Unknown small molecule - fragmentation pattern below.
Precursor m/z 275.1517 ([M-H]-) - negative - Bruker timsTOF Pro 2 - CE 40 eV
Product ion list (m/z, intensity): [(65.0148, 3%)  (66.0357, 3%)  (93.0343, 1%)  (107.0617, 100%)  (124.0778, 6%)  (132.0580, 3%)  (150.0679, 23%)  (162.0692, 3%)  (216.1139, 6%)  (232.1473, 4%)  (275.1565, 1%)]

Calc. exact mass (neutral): 276.1586
Write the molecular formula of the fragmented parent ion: C14H19N4O2-
The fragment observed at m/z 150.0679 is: C7H8N3O-
MolecularFormula: C14H20N4O2
From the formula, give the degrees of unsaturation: 7
Proposed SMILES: NC(=O)CC1CCCCN1C(=O)c1cc(C2CC2)[nH]n1
Record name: 2-[1-(5-cyclopropyl-1H-pyrazole-3-carbonyl)piperidin-2-yl]acetamide
